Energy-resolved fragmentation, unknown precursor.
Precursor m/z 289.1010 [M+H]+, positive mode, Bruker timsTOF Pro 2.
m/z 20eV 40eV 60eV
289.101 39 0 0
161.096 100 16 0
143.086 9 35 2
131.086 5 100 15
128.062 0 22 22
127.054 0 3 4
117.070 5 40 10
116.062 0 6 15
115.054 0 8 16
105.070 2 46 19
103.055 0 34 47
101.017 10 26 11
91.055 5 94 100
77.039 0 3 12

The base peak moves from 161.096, C11H13O+, at the lowest energy to 91.055, C7H7+, at the highest.
1. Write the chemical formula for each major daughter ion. 161.096 C11H13O+, 143.086 C11H11+, 131.086 C10H11+, 128.062 C10H8+, 117.070 C9H9+, 116.062 C9H8+, 115.054 C9H7+, 105.070 C8H9+
2. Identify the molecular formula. C15H16N2O2S
3. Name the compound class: Benzenoids > Benzene and substituted derivatives
4. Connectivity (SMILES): O1CCC(C(=O)Nc2nccs2)(c2ccccc2)CC1
5. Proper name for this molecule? 4-phenyl-N-(1,3-thiazol-2-yl)oxane-4-carboxamide
